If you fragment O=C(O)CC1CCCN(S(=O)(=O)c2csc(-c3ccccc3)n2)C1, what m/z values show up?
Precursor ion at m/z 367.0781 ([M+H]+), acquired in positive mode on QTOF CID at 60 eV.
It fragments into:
"162.0376","49" [C9H8NS+]  "161.0296","48" [C9H7NS+]  "160.0221","80" [C9H6NS+]  "134.0188","52"  "133.0116","13"  "124.0773","4" [C7H10NO+]  "121.0112","83"  "116.0504","18"  "104.0500","100" [C7H6N+]  "96.0807","11" [C6H10N+]  "83.0721","5" [C5H9N+]  "82.0651","6" [C5H8N+]  "77.0389","12" [C6H5+]
Ion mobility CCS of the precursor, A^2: 180.4
